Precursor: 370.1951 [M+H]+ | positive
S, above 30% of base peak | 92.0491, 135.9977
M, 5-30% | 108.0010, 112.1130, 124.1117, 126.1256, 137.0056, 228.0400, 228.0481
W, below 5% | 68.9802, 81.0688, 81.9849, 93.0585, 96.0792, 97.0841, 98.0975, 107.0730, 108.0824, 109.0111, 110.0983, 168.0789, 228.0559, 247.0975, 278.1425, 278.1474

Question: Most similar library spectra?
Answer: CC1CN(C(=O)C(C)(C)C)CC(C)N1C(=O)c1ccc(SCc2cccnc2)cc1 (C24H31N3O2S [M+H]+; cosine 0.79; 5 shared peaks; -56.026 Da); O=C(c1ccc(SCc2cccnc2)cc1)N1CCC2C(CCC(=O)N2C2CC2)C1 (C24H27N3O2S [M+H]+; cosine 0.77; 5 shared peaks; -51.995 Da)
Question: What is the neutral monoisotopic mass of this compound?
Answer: 369.1875
Question: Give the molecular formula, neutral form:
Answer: C21H27N3OS
Question: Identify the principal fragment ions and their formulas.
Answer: 228.0481 C13H10NOS+; 137.0056 C7H5OS+; 124.1117 C8H14N+; 112.1130 C7H14N+; 110.0983 C7H12N+; 108.0010 C6H4S+; 93.0585 C6H7N+; 92.0491 C6H6N+
Question: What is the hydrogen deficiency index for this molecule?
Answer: 10
Question: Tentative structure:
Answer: CN1CCC(C)(CNC(=O)c2ccc(SCc3cccnc3)cc2)CC1
Question: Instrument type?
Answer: Bruker timsTOF Pro 2
Question: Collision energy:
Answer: 60 eV
Question: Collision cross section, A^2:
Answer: 197.1
